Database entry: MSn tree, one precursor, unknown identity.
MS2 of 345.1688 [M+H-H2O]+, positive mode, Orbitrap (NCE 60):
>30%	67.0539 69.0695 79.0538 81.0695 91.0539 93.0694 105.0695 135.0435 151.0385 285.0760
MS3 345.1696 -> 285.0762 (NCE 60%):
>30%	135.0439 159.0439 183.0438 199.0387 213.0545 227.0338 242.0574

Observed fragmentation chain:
C20H25O5+ -(C4H12)-> C16H13O5+
{"formula": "C20H26O6", "class": "Prenol lipids", "smiles": "O=C1C(=C)C2CCC3C1(C(=O)OC1CCC(C)(C)C4C(O)OCC143)C2O", "name": "Enmein, 13-deoxy-19-hydroxy-, (19R)-"}
